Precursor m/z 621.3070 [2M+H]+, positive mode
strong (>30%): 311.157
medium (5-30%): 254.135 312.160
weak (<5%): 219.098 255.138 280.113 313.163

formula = C16H20F2N2O2
rdbe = 7
smiles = CNC(=O)N1C2CCC1CC(O)(Cc1ccc(F)cc1F)C2
instrument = Bruker timsTOF Pro 2
collision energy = 40 eV
ccs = 240.8
